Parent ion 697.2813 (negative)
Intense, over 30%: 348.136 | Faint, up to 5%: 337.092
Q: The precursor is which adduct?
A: [2M-H]-
Q: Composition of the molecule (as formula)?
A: C17H20FN3O4
Q: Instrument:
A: Bruker timsTOF Pro 2
Q: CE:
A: 20 eV
Q: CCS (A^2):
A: 253.9
